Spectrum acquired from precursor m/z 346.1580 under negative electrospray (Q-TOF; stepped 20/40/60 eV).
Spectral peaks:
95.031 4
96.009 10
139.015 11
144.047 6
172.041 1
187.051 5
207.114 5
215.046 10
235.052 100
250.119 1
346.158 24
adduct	[M-H]-
neutral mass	347.1645
precursor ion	C18H21FN3O3-
formula	C18H22FN3O3
rdbe	9
smiles	C1CN(C(=O)C(CC(N)=O)NC(=O)c2ccccc2F)CC2(C1)CC2
